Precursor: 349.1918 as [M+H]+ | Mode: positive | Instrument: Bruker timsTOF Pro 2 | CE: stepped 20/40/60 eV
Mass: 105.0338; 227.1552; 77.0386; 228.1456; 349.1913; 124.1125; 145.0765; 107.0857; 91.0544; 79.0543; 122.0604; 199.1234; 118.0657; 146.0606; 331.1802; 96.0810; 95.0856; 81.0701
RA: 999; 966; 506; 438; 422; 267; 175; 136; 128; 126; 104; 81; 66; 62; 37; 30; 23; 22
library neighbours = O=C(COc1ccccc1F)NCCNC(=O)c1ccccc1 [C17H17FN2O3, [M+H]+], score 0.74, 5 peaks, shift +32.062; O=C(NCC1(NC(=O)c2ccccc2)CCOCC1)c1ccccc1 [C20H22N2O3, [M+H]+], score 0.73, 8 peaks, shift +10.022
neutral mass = 348.1838
formula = C22H24N2O2
smiles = C1C(CNC(=O)c2ccccc2)N(C(=O)c2ccccc2)CC12CCC2
name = N-({6-benzoyl-6-azaspiro[3.4]octan-7-yl}methyl)benzamide
